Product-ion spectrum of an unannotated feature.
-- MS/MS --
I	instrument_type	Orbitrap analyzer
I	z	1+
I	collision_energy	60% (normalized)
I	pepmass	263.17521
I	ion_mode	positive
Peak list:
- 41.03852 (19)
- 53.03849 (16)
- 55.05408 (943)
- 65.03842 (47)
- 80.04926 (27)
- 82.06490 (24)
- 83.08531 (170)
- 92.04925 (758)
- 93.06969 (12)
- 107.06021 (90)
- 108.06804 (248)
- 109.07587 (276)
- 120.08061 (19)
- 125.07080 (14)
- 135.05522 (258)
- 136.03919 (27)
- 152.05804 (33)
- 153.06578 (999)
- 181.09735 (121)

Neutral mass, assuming [M+H]+: 263.17521 - 1.0073 = 262.1679 Da.
Entry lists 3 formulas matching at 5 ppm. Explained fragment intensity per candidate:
C15H22N2O2 -0.7 ppm, 100%
C10H23ClN6 +2.5 ppm, 35%
C8H22N8S -3.4 ppm, 47%
Under C15H22N2O2, m/z 135.05522 reads as C7H7N2O+; under C8H22N8S it has no valid formula.
Most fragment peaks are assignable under C15H22N2O2, so it is kept (-0.7 ppm, RDBE 6).
Identify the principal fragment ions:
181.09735 C9H13N2O2+, loss of C6H10
153.06578 C7H9N2O2+, loss of C8H14
135.05522 C7H7N2O+, loss of C8H16O
109.07587 C6H9N2+, loss of C9H14O2
108.06804 C6H8N2+, loss of C9H15O2
107.06021 C6H7N2+, loss of C9H16O2
92.04925 C6H6N+, loss of C9H17NO2
83.08531 C6H11+, loss of C9H12N2O2
55.05408 C4H7+, loss of C11H16N2O2
Cleaved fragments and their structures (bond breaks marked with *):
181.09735 *Nc1ccc(C(=O)OCC)cc1N
153.06578 *Nc1ccc(C(=O)O*)cc1N
135.05522 *Nc1ccc(C(*)=O)cc1N
109.07587 *Nc1ccc(*)cc1N
Answer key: Ferrostatin-1 (C15H22N2O2); SMILES CCOC(=O)c1ccc(NC2CCCCC2)c(N)c1
